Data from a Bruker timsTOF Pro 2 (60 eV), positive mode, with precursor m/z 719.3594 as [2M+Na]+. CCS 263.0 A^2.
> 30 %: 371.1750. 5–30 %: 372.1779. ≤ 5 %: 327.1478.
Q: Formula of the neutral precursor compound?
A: C19H25FN2O3
Q: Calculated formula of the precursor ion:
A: C38H50F2N4NaO6+
Q: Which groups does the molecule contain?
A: amide; alcohol; benzene ring; aryl fluoride
Q: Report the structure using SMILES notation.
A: CC(O)C(NC(=O)C1CC1)C(=O)NC1CCCC1c1ccc(F)cc1
